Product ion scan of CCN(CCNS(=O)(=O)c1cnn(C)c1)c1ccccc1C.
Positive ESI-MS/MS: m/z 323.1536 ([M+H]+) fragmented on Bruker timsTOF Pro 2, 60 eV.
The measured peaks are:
120.0812 | 100
118.0654 | 91
132.0811 | 66
91.0544 | 66
145.0069 | 53
134.0967 | 39
148.1124 | 39
107.0728 | 16
